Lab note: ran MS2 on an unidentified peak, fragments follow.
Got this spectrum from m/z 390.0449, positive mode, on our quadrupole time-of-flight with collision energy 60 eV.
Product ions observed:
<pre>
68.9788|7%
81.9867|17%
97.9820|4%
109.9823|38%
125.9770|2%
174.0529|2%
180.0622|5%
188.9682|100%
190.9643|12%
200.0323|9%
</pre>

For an [M+H]+ ion, the uncharged species has mass 390.0449 - 1.0073 = 389.0376 Da.
formula_candidates=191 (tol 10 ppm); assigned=C16H14F3NO3S2; error=+2.3 ppm; rdbe=9
Annotated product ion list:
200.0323 C9H5F3NO+, loss of C7H10O2S2
188.9682 C6H5O3S2+, loss of C10H10F3N
180.0622 C10H8F2N+, loss of C6H7FO3S2
109.9823 C5H2OS+, loss of C11H13F3NO2S
81.9867 C4H2S+, loss of C12H13F3NO3S
Interpreted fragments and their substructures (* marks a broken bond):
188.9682 *C(=O)c1csc(S(C)(=O)=O)c1
109.9823 *C(=O)c1csc(*)c1
81.9867 *c1csc(*)c1
Record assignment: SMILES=s1cc(C(=O)N2CCCc3c2cccc3C(F)(F)F)cc1S(C)(=O)=O; formula=C16H14F3NO3S2
Isomers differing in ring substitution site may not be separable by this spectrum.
